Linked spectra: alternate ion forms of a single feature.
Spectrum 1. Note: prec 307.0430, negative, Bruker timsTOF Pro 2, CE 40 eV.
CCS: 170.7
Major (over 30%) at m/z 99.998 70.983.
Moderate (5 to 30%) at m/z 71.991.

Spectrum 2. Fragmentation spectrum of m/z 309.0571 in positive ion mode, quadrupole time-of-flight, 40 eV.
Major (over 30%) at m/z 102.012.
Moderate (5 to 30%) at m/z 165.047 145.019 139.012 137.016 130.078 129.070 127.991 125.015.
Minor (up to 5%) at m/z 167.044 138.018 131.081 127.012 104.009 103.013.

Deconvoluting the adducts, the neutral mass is 308.0503 from 307.0430 as [M-H]-, 308.0498 from 309.0571 as [M+H]+.
Candidate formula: C13H13ClN4OS
Fragment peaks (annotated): from the [M-H]- precursor, 99.998 C2H2N3S-
Name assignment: 3-[1-(4-chlorophenyl)cyclobutyl]-1-(1,2,3-thiadiazol-5-yl)urea
Compound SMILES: O=C(Nc1cnns1)NC1(c2ccc(Cl)cc2)CCC1
